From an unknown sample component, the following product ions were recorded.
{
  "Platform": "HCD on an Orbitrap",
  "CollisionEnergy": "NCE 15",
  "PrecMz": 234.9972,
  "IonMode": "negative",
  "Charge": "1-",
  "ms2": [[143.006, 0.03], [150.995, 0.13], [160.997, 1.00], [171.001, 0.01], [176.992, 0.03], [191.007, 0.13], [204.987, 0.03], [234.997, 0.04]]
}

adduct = [M-H]-
formula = C9H7ClF2O3
smiles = COc1ccc(Cl)cc1C(F)(F)C(=O)O
